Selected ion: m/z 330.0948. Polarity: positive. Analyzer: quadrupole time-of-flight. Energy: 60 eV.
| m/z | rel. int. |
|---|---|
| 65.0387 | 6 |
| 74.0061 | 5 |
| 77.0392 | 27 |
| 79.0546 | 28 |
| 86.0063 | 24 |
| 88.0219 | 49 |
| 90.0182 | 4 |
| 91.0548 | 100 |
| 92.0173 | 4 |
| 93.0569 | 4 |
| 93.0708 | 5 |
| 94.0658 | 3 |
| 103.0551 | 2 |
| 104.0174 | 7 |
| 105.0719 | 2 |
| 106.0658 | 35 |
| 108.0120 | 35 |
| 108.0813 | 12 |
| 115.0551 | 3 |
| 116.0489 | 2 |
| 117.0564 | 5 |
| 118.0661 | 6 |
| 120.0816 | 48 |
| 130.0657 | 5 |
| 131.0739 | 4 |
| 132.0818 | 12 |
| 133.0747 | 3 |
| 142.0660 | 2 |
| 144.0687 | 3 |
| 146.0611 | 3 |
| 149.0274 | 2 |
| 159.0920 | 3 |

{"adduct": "[M+H]+", "neutral_mass": "329.0868", "precursor_ion": "C13H20N3O3S2+", "fragments": "120.0816 C8H10N+, 108.0120 C2H6NO2S+, 106.0658 C7H8N+, 91.0548 C7H7+, 88.0219 C3H6NS+", "diagnostic_ions": "77.0392 = phenyl", "formula": "C13H19N3O3S2", "rdbe": "6", "groups": "amide; sulfonamide; thioether; benzene ring", "smiles": "Cc1cccc(NC(=O)C2CSCN2S(=O)(=O)N(C)C)c1"}
